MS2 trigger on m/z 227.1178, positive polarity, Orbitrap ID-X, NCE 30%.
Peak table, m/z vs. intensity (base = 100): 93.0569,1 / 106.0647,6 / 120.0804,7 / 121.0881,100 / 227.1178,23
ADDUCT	[M+H]+
FORMULA	C14H14N2O
CLASS	Carbonyl compounds
GROUPS	ketone; pyridine
SMILES	c1(C(C)(C)C(=O)c2cccnc2)cccnc1
NAME	metyrapone
